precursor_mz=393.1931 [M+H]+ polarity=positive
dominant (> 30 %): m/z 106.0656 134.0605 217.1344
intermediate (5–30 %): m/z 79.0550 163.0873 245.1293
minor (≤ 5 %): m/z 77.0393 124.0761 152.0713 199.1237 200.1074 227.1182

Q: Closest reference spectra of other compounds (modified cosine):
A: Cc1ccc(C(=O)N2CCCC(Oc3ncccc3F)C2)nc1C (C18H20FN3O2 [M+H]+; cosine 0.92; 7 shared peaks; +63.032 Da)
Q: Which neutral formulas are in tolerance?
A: C11H29FN6O6S (+1.3 ppm), C15H29F4N2O3P (+1.6 ppm), C22H24N4O3 (+2.5 ppm), C22H32O2S2 (+3.7 ppm), C15H29N4O6P (+8.5 ppm); 91 CHNOPSFCl formulas within 10 ppm
Q: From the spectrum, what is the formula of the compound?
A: C22H24N4O3
Q: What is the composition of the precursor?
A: C22H25N4O3+
Q: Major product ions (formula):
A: 245.1293 C14H17N2O2+, 217.1344 C13H17N2O+, 199.1237 C13H15N2+, 163.0873 C9H11N2O+, 134.0605 C8H8NO+, 106.0656 C7H8N+, 79.0550 C6H7+, 77.0393 C6H5+
Q: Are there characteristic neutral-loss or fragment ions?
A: 77.0393 = phenyl
Q: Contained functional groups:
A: amide, methoxy, benzene ring, pyridine, piperidine
Q: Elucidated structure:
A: COc1ccccc1-c1noc(C2CCN(C(=O)c3ccc(C)c(C)n3)CC2)n1
Q: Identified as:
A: 6-{4-[3-(2-methoxyphenyl)-1,2,4-oxadiazol-5-yl]piperidine-1-carbonyl}-2,3-dimethylpyridine
Q: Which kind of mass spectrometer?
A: Bruker timsTOF Pro 2
Q: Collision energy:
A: 40 eV
Q: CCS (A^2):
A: 184.2
